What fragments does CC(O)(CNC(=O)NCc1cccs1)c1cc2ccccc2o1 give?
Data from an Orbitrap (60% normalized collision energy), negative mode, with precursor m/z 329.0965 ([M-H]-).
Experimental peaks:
mz: 41.998, 70.030, 72.045, 82.996, 98.025, 112.023, 117.035
intensity: 15, 36, 20, 11, 26, 9, 100
